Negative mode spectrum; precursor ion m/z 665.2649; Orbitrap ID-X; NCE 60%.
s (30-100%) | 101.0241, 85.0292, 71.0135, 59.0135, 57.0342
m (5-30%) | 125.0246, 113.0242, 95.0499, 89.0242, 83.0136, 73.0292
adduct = [M-H]-
neutral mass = 666.2735
formula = C29H46O17
precursor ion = C29H45O17-
diagnostic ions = 113.0242 = hexuronic-acid or hexose ring fragment; 59.0135 = acetate or sugar cross-ring ion
smiles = C=CC(C)(CCC=C(C)C(=O)OC)OC1OC(COC(=O)CC(C)(O)CC(=O)O)C(OC2OC(CO)C(O)C(O)C2O)C(O)C1O
